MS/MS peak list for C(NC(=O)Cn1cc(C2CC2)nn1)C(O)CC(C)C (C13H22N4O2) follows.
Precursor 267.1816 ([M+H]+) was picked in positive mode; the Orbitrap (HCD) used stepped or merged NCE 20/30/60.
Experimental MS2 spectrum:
55.054:100% C4H7+;67.054:58% C5H7+;83.085:39% C6H11+;94.065:94% C6H8N+;126.066:48%;155.118:45%;208.144:65%;267.182:86% C13H23N4O2+
